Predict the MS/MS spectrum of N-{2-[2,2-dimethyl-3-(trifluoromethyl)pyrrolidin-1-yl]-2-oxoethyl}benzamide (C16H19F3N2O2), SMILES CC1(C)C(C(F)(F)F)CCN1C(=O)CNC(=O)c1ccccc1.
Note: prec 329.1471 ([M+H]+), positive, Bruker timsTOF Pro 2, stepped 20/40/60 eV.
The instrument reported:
m/z:105.034 rel:100 annotation:C7H5O+
m/z:168.100 rel:79 annotation:C7H13F3N+
m/z:77.039 rel:34 annotation:C6H5+
m/z:162.055 rel:28 annotation:C9H8NO2+
m/z:134.060 rel:14 annotation:C8H8NO+
m/z:128.087 rel:13 annotation:C7H11FN+
m/z:148.094 rel:6 annotation:C7H12F2N+
m/z:329.147 rel:4 annotation:C16H20F3N2O2+
m/z:111.061 rel:3 annotation:C7H8F+
m/z:131.067 rel:2 annotation:C7H9F2+
